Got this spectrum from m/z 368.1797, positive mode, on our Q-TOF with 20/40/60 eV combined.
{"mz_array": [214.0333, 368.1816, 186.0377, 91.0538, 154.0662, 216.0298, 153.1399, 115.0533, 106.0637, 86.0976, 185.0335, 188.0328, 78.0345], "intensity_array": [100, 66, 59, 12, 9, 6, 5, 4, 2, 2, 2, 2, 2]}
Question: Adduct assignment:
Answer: [M+H]+
Question: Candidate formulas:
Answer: C21H25N3OS (+1.6 ppm), C20H27ClFNO2 (+2.7 ppm), C13H23F6N3O2 (+8.1 ppm); 57 CHNOPSFCl formulas within 10 ppm
Question: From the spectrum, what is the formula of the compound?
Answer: C21H25N3OS
Question: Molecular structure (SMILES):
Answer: CCN1CCC2CCC(C1)N2C(=O)c1ccc(Sc2ccccn2)cc1
Question: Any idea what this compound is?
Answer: 3-ethyl-9-[4-(pyridin-2-ylsulfanyl)benzoyl]-3,9-diazabicyclo[4.2.1]nonane
